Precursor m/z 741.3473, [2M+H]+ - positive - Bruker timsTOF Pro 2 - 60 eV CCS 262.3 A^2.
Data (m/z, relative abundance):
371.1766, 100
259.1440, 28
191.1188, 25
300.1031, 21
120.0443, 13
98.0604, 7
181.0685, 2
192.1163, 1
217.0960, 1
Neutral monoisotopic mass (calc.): 370.1693
Molecular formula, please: C21H23FN2O3
Precursor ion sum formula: C42H47F2N4O6+
Annotated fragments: 371.1766 C21H24FN2O3+; 300.1031 C17H15FNO3+; 259.1440 C15H19N2O2+; 120.0443 C7H6NO+; 98.0604 C5H8NO+
Identify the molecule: 4-(4-fluorophenoxy)-N-[4-(pyrrolidine-1-carbonyl)phenyl]butanamide
Proposed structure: O=C(CCCOc1ccc(F)cc1)Nc1ccc(C(=O)N2CCCC2)cc1
